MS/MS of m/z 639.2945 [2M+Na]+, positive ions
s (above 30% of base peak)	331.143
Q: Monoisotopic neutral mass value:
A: 308.1525
Q: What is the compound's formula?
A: C19H20N2O2
Q: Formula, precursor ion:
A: C38H40N4NaO4+
Q: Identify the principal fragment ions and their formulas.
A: 331.143 C19H20N2NaO2+
Q: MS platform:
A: Bruker timsTOF Pro 2
Q: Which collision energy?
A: 40 eV
Q: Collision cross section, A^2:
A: 237.3
